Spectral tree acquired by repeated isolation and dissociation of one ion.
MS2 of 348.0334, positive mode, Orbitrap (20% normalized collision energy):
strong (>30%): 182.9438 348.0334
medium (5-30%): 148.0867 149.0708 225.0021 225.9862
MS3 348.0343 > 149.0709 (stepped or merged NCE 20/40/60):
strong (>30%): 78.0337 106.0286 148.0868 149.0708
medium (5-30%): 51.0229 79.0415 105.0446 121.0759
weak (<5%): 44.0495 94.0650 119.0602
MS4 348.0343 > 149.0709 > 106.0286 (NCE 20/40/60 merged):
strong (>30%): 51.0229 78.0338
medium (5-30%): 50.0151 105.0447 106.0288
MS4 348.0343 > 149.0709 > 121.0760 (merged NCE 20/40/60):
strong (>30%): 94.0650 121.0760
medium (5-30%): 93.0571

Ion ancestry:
C15H15BrN3O2+ -(C7H6BrNO)-> C8H9N2O+ -(C2H5N)-> C6H4NO+
C15H15BrN3O2+ -(C7H6BrNO)-> C8H9N2O+ -(CO)-> C7H9N2+
- Precursor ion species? [M+H]+
- Which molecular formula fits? C15H14BrN3O2
- Structure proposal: O=C(NCCNC(=O)c1ccccc1Br)c1ccncc1
